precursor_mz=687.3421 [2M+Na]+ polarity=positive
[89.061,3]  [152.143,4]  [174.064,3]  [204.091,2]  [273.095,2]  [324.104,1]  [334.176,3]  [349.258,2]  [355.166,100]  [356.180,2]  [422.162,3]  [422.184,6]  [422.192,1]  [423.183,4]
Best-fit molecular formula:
C16H21FN6O
Looking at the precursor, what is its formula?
C32H42F2N12NaO2+
What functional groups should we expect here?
urea; pyridine; piperazine; pyrazole; aryl fluoride
Best-matching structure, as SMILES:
Cc1nn(C)c(C)c1NC(=O)N1CCN(c2ncccc2F)CC1
Instrument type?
Bruker timsTOF Pro 2
Energy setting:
20/40/60 eV combined
Collision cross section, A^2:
268.3
